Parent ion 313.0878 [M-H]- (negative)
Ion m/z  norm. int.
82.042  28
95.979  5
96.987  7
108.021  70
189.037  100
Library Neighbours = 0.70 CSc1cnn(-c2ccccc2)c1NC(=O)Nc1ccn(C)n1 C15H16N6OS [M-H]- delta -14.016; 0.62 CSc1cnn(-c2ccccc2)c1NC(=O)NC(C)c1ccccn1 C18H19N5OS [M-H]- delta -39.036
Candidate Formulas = C14H14N6OS (+0.3 ppm), C12H24FO2PS2 (+3.6 ppm), C15H15N4O2P (+5.8 ppm), C12H20ClFO6 (+5.8 ppm), C16H20F2S2 (-7.6 ppm); 59 CHNOPSFCl formulas within 10 ppm
Formula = C14H14N6OS
Groups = urea; thioether; benzene ring; pyrazole
Smiles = CSc1cnn(-c2ccccc2)c1NC(=O)Nc1cc[nH]n1
Instrument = Bruker timsTOF Pro 2
Collision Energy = 40 eV
Ccs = 172.0
